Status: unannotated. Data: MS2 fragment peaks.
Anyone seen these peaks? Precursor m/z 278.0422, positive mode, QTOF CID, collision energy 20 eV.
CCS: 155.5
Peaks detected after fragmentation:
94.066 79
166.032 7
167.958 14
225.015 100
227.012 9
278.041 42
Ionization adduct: [M+H]+
Which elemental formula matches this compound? C12H11N3OS2
Give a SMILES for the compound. c1(SCCC#N)nc2sccc2c(=O)n1CC=C
Molecule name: 3-{[4-oxo-3-(prop-2-en-1-yl)-3H,4H-thieno[2,3-d]pyrimidin-2-yl]sulfanyl}propanenitrile
